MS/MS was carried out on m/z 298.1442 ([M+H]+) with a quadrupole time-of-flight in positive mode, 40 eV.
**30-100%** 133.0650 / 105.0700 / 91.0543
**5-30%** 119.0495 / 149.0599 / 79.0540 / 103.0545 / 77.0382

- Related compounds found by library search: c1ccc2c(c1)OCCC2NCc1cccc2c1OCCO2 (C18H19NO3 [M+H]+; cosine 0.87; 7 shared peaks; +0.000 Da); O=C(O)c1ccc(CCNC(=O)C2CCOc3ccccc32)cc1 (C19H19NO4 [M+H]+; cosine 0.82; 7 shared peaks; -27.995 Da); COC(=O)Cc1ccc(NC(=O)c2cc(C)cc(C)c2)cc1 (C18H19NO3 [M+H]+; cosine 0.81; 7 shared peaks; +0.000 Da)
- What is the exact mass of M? 297.1365
- State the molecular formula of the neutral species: C18H19NO3
- What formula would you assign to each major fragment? 149.0599 C9H9O2+, 133.0650 C9H9O+, 119.0495 C8H7O+, 105.0700 C8H9+, 103.0545 C8H7+, 91.0543 C7H7+, 79.0540 C6H7+, 77.0382 C6H5+
- Is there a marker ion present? 91.0543 = benzyl/tropylium; 77.0382 = phenyl
- DBE: 10
- SMILES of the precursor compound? Cc1ccc(C(=O)NCCc2ccc3c(c2)OCO3)cc1C
- Chemical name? N-[2-(1,3-dioxaindan-5-yl)ethyl]-3,4-dimethylbenzamide
